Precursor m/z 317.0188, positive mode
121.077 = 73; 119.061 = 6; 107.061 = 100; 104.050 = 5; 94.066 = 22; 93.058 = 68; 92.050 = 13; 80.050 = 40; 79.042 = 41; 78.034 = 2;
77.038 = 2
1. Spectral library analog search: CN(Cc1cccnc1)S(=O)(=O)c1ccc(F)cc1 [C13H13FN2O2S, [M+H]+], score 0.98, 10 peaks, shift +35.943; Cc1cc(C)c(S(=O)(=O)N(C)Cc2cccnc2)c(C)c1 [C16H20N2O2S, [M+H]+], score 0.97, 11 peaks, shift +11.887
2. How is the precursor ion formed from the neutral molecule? [M+H]+
3. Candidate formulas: C12H13ClN2O2S2 (+2.6 ppm), C8H9ClF3N4O2P (+3.6 ppm), C14H5FN2O6 (-5.2 ppm), C9H15Cl2N2O4P (-9.9 ppm); 96 CHNOPSFCl formulas within 10 ppm
4. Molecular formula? C12H13ClN2O2S2
5. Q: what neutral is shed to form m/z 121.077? C5H5ClO2S2
6. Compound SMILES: c1(CN(C)S(=O)(=O)c2cc(C)c(Cl)s2)cccnc1
7. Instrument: Bruker timsTOF Pro 2
8. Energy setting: 60 eV
9. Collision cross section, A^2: 173.0
